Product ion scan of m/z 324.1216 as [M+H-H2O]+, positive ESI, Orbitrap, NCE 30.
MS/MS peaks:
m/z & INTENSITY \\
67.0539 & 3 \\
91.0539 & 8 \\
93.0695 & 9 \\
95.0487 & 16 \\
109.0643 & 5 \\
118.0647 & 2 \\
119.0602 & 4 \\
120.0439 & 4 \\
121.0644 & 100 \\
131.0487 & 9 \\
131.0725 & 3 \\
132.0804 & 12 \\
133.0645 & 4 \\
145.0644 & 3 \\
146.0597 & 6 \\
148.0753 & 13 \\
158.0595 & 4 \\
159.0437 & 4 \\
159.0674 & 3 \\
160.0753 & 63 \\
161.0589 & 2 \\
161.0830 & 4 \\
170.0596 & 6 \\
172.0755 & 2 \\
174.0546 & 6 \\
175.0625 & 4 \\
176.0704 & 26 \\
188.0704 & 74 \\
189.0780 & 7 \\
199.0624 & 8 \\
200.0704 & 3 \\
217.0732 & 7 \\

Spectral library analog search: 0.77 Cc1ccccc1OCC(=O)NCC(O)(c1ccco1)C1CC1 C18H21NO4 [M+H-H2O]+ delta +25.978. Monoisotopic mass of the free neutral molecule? 341.1263. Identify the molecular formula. C19H19NO5. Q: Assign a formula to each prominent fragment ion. 188.0704 C11H10NO2+; 176.0704 C10H10NO2+; 160.0753 C10H10NO+; 121.0644 C8H9O+; 95.0487 C6H7O+. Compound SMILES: Cc1ccccc1OCC(=O)NCC(O)(c1ccoc1)c1ccco1.
